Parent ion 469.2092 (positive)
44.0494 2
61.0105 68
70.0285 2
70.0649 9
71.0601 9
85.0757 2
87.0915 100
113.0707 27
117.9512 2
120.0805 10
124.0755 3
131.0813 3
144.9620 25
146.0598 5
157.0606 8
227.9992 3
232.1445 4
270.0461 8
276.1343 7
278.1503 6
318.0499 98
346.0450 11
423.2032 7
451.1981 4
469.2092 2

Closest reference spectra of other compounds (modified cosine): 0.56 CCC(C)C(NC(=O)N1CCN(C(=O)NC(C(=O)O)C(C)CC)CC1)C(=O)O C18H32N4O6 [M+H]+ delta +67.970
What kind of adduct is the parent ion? [M+H]+
Monoisotopic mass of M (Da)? 468.2009
Candidate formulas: C15H30FN8O6P (+2.0 ppm), C24H28N4O6 (+2.2 ppm), C15H35Cl2FN6O5 (-2.3 ppm), C19H28F4N4O5 (+5.0 ppm); 117 CHNOPSFCl formulas within 5 ppm
Formula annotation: C24H28N4O6
Top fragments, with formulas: 120.0805 C8H10N+, 113.0707 C5H9N2O+, 87.0915 C4H11N2+, 71.0601 C3H7N2+, 70.0649 C4H8N+
Assigned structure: O=C(O)C(Cc1ccccc1)NC(=O)N1CCN(C(=O)NC(Cc2ccccc2)C(=O)O)CC1
Which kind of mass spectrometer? Orbitrap ID-X, MSn scans merged into one pseudo-MS2
Which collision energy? merged NCE 15/20/40/60
